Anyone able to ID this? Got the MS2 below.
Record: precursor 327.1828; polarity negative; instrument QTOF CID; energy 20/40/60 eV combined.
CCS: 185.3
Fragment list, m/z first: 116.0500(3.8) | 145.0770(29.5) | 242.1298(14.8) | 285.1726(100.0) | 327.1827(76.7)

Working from [M-H]-: M = 327.1828 + 1.0073 = 328.1901 Da.
Mass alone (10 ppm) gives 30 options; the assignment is C18H24N4O2, error +0.5 ppm, RDBE 9.
Key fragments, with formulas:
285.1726 C16H21N4O-, loss of ketene (C2H2O)
242.1298 C14H16N3O-, loss of C4H7NO
145.0770 C9H9N2-, loss of C9H14N2O2
116.0500 C8H6N-, loss of C10H17N3O2
Annotation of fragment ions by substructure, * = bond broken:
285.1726 *N1CCC(C)(C(=O)NCc2nc3cccc(C)c3n2C)C1
145.0770 *c1nc2cccc(C)c2n1C
Best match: CC(=O)N1CCC(C)(C(=O)NCc2nc3cccc(C)c3n2C)C1 [C18H24N4O2]
